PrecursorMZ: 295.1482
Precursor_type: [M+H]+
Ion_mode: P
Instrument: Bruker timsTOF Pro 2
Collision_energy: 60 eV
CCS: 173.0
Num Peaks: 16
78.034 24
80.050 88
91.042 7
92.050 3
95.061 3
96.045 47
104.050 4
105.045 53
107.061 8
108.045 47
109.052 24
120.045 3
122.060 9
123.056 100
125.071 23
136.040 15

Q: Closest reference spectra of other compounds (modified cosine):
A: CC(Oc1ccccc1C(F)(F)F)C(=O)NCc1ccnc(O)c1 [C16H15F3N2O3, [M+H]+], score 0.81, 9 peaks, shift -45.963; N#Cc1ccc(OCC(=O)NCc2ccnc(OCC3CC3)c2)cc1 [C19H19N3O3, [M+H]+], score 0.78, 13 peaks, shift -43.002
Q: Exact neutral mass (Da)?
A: 294.1402
Q: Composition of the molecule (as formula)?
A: C15H22N2O2S
Q: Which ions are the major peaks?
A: 125.071 C6H9N2O+; 123.056 C6H7N2O+; 109.052 C6H7NO+; 108.045 C6H6NO+; 105.045 C6H5N2+; 96.045 C5H6NO+; 80.050 C5H6N+; 78.034 C5H4N+
Q: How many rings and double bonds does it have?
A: 6
Q: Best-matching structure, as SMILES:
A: C(NC(=O)CSC)c1ccnc(OC2CCCCC2)c1
